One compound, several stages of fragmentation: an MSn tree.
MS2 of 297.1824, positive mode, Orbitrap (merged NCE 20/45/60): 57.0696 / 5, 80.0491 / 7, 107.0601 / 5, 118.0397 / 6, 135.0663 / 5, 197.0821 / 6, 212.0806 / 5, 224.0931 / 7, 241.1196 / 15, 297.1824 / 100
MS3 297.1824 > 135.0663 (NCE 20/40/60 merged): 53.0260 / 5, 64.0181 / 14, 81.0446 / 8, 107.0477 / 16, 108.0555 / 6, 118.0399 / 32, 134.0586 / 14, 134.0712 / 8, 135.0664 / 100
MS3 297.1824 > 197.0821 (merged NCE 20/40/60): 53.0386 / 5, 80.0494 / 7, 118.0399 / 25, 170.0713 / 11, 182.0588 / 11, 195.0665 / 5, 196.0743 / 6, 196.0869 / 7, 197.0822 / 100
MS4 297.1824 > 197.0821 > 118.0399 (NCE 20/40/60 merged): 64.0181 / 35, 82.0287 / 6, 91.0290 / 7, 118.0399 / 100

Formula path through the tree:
C16H21N6+ -(C10H14N2)-> C6H7N4+
- What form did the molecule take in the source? [M+H]+
- Best-fit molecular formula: C16H20N6
- Structure, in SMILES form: CC(C)Cn1ncc(Nc2ncnc3[nH]ccc23)c1C1CC1
